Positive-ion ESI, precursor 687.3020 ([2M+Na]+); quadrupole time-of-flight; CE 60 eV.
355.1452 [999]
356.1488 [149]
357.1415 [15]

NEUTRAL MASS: 332.1558
FORMULA: C18H24N2O2S
FRAGMENTS: 355.1452 C18H24N2NaO2S+
